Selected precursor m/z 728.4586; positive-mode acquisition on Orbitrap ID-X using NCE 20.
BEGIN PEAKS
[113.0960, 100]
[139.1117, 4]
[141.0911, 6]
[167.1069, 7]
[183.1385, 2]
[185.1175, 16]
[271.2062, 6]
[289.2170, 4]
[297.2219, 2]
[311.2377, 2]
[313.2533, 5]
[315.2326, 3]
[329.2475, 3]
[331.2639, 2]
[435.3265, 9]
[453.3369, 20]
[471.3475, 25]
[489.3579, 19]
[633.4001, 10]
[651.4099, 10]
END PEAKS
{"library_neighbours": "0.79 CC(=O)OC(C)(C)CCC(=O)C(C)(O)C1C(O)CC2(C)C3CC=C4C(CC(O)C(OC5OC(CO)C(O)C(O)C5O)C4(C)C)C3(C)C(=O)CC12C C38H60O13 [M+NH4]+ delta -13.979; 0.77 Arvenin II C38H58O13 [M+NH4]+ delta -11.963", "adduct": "[M+NH4]+", "neutral_mass": "710.4241", "formula": "C38H62O12", "class": "Lipids and lipid-like molecules > Steroids and steroid derivatives > Steroidal glycosides", "groups": "ester, ketone, alcohol, glycoside, steroid-type tetracycle", "smiles": "CC(=O)OC1CC2(C)C3CC=C4C(CC(OC5OC(CO)C(O)C(O)C5O)C(O)C4(C)C)C3(C)CCC2(C)C1C(C)(O)C(=O)CCC(C)(C)O"}
